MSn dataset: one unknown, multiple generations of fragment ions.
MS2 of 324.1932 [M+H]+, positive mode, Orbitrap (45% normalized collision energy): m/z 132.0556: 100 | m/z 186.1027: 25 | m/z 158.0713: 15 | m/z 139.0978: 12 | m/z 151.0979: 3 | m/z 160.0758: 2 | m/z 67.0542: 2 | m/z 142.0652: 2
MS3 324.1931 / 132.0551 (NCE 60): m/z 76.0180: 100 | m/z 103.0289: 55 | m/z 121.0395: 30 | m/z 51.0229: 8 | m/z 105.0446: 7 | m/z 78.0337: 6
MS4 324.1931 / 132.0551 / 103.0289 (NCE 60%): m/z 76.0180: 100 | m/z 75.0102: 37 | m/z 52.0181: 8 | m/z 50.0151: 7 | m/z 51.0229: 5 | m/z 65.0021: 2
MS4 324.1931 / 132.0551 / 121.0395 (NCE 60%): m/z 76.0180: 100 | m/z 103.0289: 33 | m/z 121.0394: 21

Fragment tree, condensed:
C17H22N7+, minus C10H16N4 gives C7H6N3+, minus CH3N gives C6H3N2+
{"formula": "C17H21N7", "smiles": "CN(C)c1cc(NC2CCN(c3cc(C#N)ccn3)CC2)ncn1", "name": "2-(4-{[6-(dimethylamino)pyrimidin-4-yl]amino}piperidin-1-yl)pyridine-4-carbonitrile"}
